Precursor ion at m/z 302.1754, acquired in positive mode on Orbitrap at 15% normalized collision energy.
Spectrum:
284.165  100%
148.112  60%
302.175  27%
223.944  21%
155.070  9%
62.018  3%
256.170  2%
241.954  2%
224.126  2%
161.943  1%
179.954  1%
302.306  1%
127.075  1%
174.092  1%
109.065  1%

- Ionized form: [M+H]+
- So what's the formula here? C18H23NO3
- Connectivity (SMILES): O=C(O)C1CCCCC1C(=O)Nc1cccc2c1CCCC2
